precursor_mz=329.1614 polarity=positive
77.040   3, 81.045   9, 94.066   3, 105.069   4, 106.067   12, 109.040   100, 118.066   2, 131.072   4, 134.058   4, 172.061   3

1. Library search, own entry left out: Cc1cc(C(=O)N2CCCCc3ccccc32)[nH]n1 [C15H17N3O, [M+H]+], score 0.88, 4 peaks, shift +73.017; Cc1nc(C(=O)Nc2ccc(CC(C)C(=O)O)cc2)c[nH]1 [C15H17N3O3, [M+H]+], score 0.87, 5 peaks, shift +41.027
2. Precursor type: [M+H]+
3. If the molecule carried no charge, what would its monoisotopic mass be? 328.1535
4. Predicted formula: C17H20N4O3
5. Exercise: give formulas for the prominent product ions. 109.040 C5H5N2O+, 106.067 C7H8N+, 81.045 C4H5N2+
6. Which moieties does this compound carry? amide, benzene ring, morpholine, imidazole
7. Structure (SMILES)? Cc1ccc(NC(=O)c2nc[nH]c2C)cc1C(=O)N1CCOCC1
8. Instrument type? Bruker timsTOF Pro 2
9. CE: 60 eV
10. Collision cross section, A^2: 190.5
